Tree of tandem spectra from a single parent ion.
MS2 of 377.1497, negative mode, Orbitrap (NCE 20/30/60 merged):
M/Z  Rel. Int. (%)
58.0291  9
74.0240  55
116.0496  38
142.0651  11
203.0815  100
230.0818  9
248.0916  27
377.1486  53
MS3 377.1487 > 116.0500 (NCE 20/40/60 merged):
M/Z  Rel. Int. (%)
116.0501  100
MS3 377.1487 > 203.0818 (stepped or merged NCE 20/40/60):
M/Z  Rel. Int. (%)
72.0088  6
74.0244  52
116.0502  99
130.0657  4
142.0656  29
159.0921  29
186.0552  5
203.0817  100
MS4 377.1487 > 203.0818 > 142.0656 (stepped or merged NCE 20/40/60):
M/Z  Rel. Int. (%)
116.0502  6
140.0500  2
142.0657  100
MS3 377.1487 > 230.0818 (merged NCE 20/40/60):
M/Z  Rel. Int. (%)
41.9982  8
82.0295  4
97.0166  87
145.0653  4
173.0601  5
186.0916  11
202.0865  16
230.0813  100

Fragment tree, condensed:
C22H21N2O4- -(C14H15NO4)-> C8H6N-
C22H21N2O4- -(C11H10O2)-> C11H11N2O2- -(CH3NO2)-> C10H8N-
C22H21N2O4- -(C9H9NO)-> C13H12NO3-
{"adduct": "[M-H]-", "formula": "C22H22N2O4", "smiles": "O=C(CCc1ccc2c(c1)CCO2)NC(Cc1c[nH]c2ccccc12)C(=O)O"}
